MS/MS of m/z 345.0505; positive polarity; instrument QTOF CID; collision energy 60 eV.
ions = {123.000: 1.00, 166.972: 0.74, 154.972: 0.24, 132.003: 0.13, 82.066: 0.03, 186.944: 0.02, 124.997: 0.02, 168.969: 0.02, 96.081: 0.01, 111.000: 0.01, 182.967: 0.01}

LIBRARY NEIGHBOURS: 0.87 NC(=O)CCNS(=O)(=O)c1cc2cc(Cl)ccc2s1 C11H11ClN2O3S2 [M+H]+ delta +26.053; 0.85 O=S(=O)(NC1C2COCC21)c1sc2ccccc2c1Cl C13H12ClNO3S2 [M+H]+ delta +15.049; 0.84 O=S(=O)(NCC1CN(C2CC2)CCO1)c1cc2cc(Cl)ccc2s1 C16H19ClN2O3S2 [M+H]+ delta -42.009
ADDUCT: [M+H]+
CANDIDATE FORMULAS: C13H13ClF4O4 (-1.8 ppm), C14H17ClN2O2S2 (+3.6 ppm), C9H14F5O6P (-4.6 ppm), C9H17ClF4N2OS2 (+7.3 ppm), C10H17Cl2F3O5 (+7.9 ppm); 135 CHNOPSFCl formulas within 10 ppm
FORMULA: C14H17ClN2O2S2
FRAGMENTS: 166.972 C8H4ClS+; 132.003 C8H4S+
SMILES: CC1CC(N)CCN1S(=O)(=O)c1cc2cc(Cl)ccc2s1
NAME: 1-[(5-chloro-1-benzothiophen-2-yl)sulfonyl]-2-methylpiperidin-4-amine
